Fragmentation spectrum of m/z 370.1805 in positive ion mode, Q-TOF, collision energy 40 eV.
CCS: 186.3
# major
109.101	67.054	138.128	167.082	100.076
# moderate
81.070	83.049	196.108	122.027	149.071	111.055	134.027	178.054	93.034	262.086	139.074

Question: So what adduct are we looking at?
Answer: [M+H]+
Question: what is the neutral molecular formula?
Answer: C17H27N3O4S
Question: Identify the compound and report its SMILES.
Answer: Cc1noc(C2CCC(CN(CC3CCC4CC4C3)S(C)(=O)=O)O2)n1
